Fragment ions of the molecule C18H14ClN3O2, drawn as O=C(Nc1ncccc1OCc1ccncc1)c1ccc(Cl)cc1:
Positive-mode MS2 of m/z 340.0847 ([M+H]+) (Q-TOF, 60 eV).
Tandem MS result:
S, >30%	93.0574 [C6H7N+]; 110.9998 [C6H4Cl+]; 138.9948 [C7H4ClO+]
M, 5-30%	75.0232 [C6H3+]; 92.0495 [C6H6N+]
W, <5%	219.0325 [C11H8ClN2O+]
